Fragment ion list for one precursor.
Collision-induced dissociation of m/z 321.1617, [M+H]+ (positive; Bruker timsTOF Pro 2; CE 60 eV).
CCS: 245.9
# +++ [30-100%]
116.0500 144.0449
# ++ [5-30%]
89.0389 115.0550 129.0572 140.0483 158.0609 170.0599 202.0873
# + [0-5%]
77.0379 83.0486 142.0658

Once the [M+H]+ adduct is accounted for, M = 321.1617 - 1.0073 = 320.1544 Da.
Note: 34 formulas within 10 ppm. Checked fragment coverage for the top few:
C17H21FN2O3 +2.5 ppm, 100%
C13H20N8S +3.9 ppm, 100%
C17H24N2O2S -4.5 ppm, 100%
C20H20N2O2 +6.1 ppm, 100%
C15H21ClN6 +8.7 ppm, 100%
Spectrum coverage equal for C17H21FN2O3 and C13H20N8S. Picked C17H21FN2O3, +2.5 ppm, RDBE 8.
Candidate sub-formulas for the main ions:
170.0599 C11H8NO+, loss of C6H14FNO2
144.0449 C9H6NO+, loss of C8H16FNO2
140.0483 C10H6N+, loss of C7H16FNO3
129.0572 C9H7N+, loss of C8H15FNO3
116.0500 C8H6N+, loss of C9H16FNO3
115.0550 C6H8FO+, loss of C11H14N2O2
83.0486 C5H7O+, loss of C12H15FN2O2
Observed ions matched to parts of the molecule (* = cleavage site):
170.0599 *CCn1cc(C(*)=O)c2ccccc21
144.0449 *C(=O)c1cn(*)c2ccccc12
140.0483 *CCn1cc(*)c2ccccc21
129.0572 *Cn1cc(*)c2ccccc21
On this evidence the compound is [(2S,4S)-4-fluoro-1-[1-(2-methoxyethyl)-1H-indole-3-carbonyl]pyrrolidin-2-yl]methanol (C17H21FN2O3), SMILES COCCn1cc(C(=O)N2CC(F)CC2CO)c2ccccc21.
